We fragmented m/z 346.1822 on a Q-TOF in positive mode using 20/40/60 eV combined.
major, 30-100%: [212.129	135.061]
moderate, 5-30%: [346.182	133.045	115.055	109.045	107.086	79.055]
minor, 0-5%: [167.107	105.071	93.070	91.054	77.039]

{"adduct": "[M+H]+", "fragments": "212.129 C11H18NO3+, 135.061 C9H8F+, 107.086 C8H11+", "diagnostic_ions": "109.045 = fluorobenzyl; 91.054 = benzyl/tropylium", "formula": "C20H24FNO3", "rdbe": "9", "groups": "ester, amide, methoxy, benzene ring, aryl fluoride", "smiles": "COC(=O)C12CCC(C(=O)NC3CCc4ccc(F)cc43)(CC1)CC2"}
